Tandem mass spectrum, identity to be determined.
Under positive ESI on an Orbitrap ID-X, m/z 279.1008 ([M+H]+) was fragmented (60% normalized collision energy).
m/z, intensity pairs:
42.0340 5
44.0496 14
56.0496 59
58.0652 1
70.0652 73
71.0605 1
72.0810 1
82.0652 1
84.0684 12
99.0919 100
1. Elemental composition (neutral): C13H15ClN4O
2. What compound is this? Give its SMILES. N1CCN(Cc2nc(=O)c3cc(Cl)ccc3[nH]2)CC1
